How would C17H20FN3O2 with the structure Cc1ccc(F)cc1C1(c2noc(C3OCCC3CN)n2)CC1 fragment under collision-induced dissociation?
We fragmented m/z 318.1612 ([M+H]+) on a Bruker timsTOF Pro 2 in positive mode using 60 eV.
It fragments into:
strong (>30%): 109.0450
medium (5-30%): 127.0547 133.0452 134.0406 134.0527 135.0488 146.0528 147.0605 148.0565 174.0724 175.0790 176.0740
